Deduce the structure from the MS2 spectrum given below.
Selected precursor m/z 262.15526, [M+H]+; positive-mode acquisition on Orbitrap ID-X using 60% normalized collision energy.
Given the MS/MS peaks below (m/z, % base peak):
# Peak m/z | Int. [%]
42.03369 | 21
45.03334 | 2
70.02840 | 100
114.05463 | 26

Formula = C14H19N3O2
Smiles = C1(N)c2ccccc2CC1NC(=O)N1CCOCC1
